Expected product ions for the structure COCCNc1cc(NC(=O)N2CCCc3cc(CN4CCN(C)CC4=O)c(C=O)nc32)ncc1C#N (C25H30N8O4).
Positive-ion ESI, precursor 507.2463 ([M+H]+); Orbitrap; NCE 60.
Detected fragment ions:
99.0917(9) C5H11N2+|147.0918(37) C9H11N2+|161.0460(6) C7H5N4O+|162.0664(4) C8H8N3O+|165.1024(48)|175.0868(100) C10H11N2O+|
187.0617(15) C9H7N4O+|219.0881(34) C10H11N4O2+
